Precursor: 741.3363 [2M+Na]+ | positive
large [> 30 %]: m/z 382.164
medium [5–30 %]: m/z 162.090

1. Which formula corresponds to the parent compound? C20H25NO5
2. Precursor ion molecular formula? C40H50N2NaO10+
3. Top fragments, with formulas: 162.090 C8H13NNaO+
4. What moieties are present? carboxylic acid, amide, benzene ring, piperidine
5. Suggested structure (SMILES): O=C(O)CCC1CCCCN1C(=O)C1CC1c1ccc2c(c1)OCCO2
6. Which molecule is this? 3-{1-[2-(2,3-dihydro-1,4-benzodioxin-6-yl)cyclopropanecarbonyl]piperidin-2-yl}propanoic acid
7. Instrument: Bruker timsTOF Pro 2
8. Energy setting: 60 eV
9. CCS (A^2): 270.4
